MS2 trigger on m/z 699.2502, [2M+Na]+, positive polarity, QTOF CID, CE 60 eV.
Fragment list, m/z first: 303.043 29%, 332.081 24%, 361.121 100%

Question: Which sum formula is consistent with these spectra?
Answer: C16H22N2O4S
Question: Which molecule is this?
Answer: 1-(2,5-diethoxy-4-methylbenzenesulfonyl)-3,5-dimethyl-1H-pyrazole
Question: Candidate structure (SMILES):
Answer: CCOc1cc(S(=O)(=O)n2nc(C)cc2C)c(OCC)cc1C
